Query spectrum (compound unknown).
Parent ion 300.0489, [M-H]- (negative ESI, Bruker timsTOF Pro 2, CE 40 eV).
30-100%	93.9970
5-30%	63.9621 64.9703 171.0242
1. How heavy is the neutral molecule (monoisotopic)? 301.0555
2. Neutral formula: C11H15N3O3S2
3. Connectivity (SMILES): S(=O)(=O)(NC)c1ccc(C(=O)NCC2CSC2)cn1
